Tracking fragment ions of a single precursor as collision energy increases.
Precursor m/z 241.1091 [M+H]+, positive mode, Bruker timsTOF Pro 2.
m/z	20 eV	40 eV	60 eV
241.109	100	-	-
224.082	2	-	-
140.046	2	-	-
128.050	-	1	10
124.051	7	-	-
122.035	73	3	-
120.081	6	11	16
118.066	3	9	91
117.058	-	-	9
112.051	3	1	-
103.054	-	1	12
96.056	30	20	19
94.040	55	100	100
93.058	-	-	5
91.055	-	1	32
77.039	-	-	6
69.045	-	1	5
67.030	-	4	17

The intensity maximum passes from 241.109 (C13H13N4O+) at low energy to 94.040 (C4H4N3+) at high energy.
{"fragments": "122.035 C5H4N3O+; 120.081 C8H10N+; 118.066 C8H8N+; 103.054 C8H7+; 96.056 C4H6N3+; 94.040 C4H4N3+; 91.055 C7H7+", "formula": "C13H12N4O", "smiles": "Nc1nccnc1C(=O)N1CCc2ccccc21", "name": "3-(2,3-dihydro-1H-indole-1-carbonyl)pyrazin-2-amine"}
